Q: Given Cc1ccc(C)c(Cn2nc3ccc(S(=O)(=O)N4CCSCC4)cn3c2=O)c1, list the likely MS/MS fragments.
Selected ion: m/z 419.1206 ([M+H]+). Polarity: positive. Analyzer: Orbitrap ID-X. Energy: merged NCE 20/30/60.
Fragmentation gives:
(419.120, 19) C19H23N4O3S2+
(341.125, 3)
(313.042, 24) C11H13N4O3S2+
(164.046, 3)
(119.085, 100) C9H11+
(117.070, 3) C9H9+
(114.037, 5)
(91.054, 10) C7H7+
